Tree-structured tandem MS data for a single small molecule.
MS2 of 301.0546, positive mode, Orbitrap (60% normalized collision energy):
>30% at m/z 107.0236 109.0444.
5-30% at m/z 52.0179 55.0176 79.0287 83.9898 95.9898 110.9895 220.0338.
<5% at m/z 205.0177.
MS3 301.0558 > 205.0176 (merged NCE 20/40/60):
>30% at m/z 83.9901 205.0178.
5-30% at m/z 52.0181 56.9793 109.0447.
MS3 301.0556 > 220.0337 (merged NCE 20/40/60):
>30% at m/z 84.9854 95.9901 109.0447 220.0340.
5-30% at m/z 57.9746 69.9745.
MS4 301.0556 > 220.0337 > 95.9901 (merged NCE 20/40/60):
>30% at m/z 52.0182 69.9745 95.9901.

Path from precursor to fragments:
C14H10FN4OS+ -(C6H5F)-> C8H5N4OS+
What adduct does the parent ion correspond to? [M+H]+
What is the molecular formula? C14H9FN4OS
Which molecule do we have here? 3-[(4-fluorophenyl)methyl]-6-(furan-2-yl)-[1,2,4]triazolo[3,4-b][1,3,4]thiadiazole
Proposed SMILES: Fc1ccc(Cc2nnc3sc(-c4ccco4)nn23)cc1
